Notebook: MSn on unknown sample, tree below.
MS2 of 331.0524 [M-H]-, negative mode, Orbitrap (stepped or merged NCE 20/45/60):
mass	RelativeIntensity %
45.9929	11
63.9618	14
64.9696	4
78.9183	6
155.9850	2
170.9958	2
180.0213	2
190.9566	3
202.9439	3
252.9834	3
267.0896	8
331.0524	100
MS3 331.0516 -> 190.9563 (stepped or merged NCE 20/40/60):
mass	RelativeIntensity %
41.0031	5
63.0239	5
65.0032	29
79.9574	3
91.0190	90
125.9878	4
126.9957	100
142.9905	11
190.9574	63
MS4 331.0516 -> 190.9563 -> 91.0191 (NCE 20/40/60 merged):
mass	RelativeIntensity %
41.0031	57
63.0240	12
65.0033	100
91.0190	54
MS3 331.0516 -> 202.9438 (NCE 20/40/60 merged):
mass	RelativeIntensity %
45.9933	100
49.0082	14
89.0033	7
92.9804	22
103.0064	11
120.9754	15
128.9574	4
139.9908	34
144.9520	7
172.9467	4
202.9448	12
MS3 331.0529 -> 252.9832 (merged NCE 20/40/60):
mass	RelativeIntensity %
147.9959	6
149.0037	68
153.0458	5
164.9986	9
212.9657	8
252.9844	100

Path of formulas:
C13H16ClN2O4S- -(C7H14NO)-> C6H2ClNO3S-
C13H16ClN2O4S- -(C3H10O2)-> C10H6ClN2O2S-
What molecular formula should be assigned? C13H17ClN2O4S
Which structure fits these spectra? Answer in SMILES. CC1CCC(NS(=O)(=O)c2ccc(Cl)c([N+](=O)[O-])c2)CC1
